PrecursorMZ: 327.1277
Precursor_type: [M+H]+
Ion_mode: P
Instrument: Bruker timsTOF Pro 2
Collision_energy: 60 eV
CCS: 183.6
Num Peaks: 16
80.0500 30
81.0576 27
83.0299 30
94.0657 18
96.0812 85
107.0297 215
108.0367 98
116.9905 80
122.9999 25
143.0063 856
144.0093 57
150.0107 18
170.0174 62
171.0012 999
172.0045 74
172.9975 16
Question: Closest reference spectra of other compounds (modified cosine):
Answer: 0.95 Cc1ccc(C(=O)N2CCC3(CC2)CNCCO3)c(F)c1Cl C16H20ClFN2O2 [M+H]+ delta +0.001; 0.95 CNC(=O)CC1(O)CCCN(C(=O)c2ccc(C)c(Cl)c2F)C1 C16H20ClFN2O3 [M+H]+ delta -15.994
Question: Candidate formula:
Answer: C16H20ClFN2O2
Question: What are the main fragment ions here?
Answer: 171.0012 C8H5ClFO+, 170.0174 C8H6ClFN+, 143.0063 C7H5ClF+, 107.0297 C7H4F+, 96.0812 C6H10N+
Question: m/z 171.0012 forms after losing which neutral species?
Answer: C8H16N2O
Question: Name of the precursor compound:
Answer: 4-(3-chloro-2-fluoro-4-methylbenzoyl)-1-oxa-4,9-diazaspiro[5.5]undecane
Question: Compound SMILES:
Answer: O1CCN(C(=O)c2ccc(C)c(Cl)c2F)CC12CCNCC2
